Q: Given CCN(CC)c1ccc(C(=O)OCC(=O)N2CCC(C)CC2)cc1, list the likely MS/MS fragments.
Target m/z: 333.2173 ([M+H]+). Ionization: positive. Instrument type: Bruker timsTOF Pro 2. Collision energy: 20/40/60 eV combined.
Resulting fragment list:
# intense (over 30%)
148.076, 333.218
# moderate (5 to 30%)
96.081, 111.104, 120.081, 176.108
# faint (up to 5%)
77.039, 91.054, 92.050, 97.088, 98.096, 110.096, 118.065, 126.092, 132.045, 206.082
